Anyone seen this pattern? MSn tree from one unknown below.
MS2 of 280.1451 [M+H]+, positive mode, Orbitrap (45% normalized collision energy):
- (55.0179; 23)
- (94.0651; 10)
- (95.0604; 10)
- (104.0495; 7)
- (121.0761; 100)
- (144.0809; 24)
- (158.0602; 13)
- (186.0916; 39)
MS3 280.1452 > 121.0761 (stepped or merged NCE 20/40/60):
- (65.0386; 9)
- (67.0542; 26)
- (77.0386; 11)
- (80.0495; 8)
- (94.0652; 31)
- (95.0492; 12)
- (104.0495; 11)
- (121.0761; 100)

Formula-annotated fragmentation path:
C17H18N3O+ -(C10H9NO)-> C7H9N2+
Q: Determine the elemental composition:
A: C17H17N3O
Q: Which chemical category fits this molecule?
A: N-alkylindoles
Q: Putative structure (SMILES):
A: Cn1cc(C(=O)C2CCc3nc[nH]c3C2)c2ccccc21
Q: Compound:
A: Ramosetron
